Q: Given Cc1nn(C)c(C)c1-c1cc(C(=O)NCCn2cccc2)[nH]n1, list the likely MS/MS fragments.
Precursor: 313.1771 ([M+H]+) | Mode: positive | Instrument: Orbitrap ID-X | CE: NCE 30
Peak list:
203.0925 999 C10H11N4O+
246.1347 746 C12H16N5O+
295.1664 546 C16H19N6+
313.1765 347 C16H21N6O+
202.1084 40 C10H12N5+
147.0915 33
